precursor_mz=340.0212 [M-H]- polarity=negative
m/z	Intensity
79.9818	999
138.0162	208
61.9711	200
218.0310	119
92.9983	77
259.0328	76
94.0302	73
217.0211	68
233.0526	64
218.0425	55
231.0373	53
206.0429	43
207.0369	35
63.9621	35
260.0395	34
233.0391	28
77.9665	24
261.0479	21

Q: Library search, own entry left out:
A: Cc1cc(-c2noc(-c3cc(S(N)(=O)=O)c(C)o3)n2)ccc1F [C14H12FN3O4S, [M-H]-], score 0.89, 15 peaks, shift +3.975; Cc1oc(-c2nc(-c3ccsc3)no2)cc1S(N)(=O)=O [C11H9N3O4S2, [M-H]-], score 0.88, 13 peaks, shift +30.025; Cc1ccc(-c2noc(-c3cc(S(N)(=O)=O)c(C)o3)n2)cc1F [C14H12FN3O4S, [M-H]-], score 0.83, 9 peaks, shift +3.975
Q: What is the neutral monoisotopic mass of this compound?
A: 341.0282
Q: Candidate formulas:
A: C13H9F2N3O4S (+0.9 ppm), C7H15Cl2F2N5O2S (-2.0 ppm), C10H8ClN7O5 (+2.7 ppm), C13H4FN7O4 (-7.0 ppm), C10H10ClF6NO3 (+9.2 ppm); 116 CHNOPSFCl formulas within 10 ppm
Q: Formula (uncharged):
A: C13H9F2N3O4S
Q: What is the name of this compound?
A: 5-[3-(3,4-difluorophenyl)-1,2,4-oxadiazol-5-yl]-2-methylfuran-3-sulfonamide
Q: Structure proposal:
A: Cc1oc(-c2nc(-c3ccc(F)c(F)c3)no2)cc1S(N)(=O)=O
Q: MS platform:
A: Bruker timsTOF Pro 2
Q: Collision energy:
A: 40 eV
Q: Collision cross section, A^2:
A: 178.8
